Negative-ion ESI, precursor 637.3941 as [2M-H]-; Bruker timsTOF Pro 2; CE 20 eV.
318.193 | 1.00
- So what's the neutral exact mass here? 319.2008
- Identify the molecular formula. C16H25N5O2
